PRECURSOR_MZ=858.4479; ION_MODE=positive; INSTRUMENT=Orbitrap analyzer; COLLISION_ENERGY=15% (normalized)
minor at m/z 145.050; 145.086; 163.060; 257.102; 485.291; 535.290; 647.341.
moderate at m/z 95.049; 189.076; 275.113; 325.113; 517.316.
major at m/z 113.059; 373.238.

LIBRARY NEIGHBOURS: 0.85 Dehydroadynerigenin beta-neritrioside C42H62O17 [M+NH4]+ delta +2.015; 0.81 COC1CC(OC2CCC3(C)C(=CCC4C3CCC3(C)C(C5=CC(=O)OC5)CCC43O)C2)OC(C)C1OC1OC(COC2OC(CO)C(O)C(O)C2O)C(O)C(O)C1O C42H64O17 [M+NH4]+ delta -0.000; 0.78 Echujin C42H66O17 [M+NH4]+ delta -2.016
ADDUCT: [M+NH4]+
FORMULA: C42H64O17
RDBE: 11
CLASS: Carbohydrates and carbohydrate conjugates
SMILES: COC1CC(OC2CCC3(C)C(CCC45CCC(C6=CC(=O)OC6)C(C)(CCC43)C5=O)C2)OC(C)C1OC1OC(COC2OC(CO)C(O)C(O)C2O)C(O)C(O)C1O
